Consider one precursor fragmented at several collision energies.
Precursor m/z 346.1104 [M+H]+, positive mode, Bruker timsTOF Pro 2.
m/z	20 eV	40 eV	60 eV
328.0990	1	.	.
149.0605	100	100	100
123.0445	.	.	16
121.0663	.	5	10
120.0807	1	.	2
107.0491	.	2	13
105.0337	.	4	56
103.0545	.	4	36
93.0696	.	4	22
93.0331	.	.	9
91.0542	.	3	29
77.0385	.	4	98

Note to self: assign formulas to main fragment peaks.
149.0605 C9H9O2+, 123.0445 C7H7O2+, 121.0663 C8H9O+, 107.0491 C7H7O+, 105.0337 C7H5O+, 103.0545 C8H7+, 93.0696 C7H9+, 91.0542 C7H7+
Give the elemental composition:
C18H19NO4S
Proposed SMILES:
O=C(CS(=O)Cc1cccc2c1OCCO2)Nc1ccc(C)cc1
